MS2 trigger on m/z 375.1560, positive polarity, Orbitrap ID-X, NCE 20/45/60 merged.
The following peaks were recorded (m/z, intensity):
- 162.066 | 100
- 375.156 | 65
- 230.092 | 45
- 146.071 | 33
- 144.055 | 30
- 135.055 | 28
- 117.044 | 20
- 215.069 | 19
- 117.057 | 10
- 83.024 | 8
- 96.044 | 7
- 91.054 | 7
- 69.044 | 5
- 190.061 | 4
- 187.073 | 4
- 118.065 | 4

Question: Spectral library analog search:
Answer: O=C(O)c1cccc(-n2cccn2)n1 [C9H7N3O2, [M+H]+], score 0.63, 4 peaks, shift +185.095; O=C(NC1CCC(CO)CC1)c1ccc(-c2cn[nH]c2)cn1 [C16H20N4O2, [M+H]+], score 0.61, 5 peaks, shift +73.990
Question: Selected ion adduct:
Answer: [M+H]+
Question: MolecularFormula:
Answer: C20H18N6O2
Question: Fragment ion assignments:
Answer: 230.092 C12H12N3O2+, 146.071 C8H8N3+, 144.055 C8H6N3+, 91.054 C7H7+, 69.044 C3H5N2+
Question: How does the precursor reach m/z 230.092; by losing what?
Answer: C8H7N3
Question: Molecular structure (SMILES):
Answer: COc1cccc(-c2cc(NC(=O)c3cccc(-n4cccn4)n3)n(C)n2)c1
